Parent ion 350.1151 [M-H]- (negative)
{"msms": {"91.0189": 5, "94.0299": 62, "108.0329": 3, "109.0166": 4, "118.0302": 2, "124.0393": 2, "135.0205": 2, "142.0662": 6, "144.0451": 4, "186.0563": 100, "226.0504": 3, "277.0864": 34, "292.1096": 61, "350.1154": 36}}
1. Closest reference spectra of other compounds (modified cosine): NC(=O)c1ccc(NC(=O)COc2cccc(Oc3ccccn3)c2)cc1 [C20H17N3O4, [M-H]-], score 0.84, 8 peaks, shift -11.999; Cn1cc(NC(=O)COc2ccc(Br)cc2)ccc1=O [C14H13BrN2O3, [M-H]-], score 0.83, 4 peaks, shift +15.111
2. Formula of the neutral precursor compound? C19H17N3O4
3. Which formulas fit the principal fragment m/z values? 292.1096 C17H14N3O2-, 226.0504 C13H8NO3-, 186.0563 C11H8NO2-, 142.0662 C10H8N-, 108.0329 C5H4N2O-, 94.0299 C5H4NO-, 91.0189 C6H3O-
4. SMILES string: COc1ccc(NC(=O)COc2cccc(Oc3ccccn3)c2)cn1
5. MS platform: Bruker timsTOF Pro 2
6. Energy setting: stepped 20/40/60 eV
7. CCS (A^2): 179.3
